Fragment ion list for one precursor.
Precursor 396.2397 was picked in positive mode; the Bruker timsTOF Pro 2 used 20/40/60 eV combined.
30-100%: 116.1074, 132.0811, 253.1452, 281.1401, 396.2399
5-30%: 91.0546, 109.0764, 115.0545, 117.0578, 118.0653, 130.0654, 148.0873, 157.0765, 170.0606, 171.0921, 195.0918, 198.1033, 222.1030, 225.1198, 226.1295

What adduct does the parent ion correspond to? [M+H]+. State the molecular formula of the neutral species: C22H29N5O2. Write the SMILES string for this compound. Cc1c(-c2cc(CNc3ccccc3CN3CCC(CO)CC3)on2)cnn1C. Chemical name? (1-{[2-({[3-(1,5-dimethyl-1H-pyrazol-4-yl)-1,2-oxazol-5-yl]methyl}amino)phenyl]methyl}piperidin-4-yl)methanol.
